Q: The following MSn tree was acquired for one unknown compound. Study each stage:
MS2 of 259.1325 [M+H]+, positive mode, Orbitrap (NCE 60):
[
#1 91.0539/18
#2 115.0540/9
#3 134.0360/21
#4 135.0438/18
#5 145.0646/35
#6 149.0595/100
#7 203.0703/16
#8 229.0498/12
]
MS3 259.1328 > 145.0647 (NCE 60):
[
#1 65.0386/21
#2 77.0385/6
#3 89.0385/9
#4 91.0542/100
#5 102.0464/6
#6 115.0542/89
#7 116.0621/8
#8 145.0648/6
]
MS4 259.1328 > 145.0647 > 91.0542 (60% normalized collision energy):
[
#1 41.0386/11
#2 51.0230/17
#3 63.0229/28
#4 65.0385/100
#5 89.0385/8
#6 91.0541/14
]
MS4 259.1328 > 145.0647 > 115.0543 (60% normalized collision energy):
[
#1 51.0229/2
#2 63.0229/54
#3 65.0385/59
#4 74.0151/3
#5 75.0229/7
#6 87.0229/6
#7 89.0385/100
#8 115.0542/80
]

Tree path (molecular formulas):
C16H19O3+ -(C6H10O2)-> C10H9O+ -(C3H2O)-> C7H7+
C16H19O3+ -(C6H10O2)-> C10H9O+ -(CH2O)-> C9H7+
Q: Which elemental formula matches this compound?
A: C16H18O3
Q: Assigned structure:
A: C=CC(C)(C)c1c(OC)oc2cccc(C)c2c1=O
